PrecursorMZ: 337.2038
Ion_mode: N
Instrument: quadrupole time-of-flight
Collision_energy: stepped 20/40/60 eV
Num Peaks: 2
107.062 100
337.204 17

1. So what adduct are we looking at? [M-H]-
2. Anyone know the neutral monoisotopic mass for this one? 338.2107
3. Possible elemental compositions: C20H26N4O (+1.2 ppm), C17H27FN4O2 (-2.2 ppm), C19H31ClN2O (-4.2 ppm); 26 CHNOPSFCl formulas within 10 ppm
4. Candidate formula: C20H26N4O
5. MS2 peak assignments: 107.062 C6H7N2-
6. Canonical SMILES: Cc1cnccc1NC(=O)NC1CCN(C(C)c2ccccc2)CC1
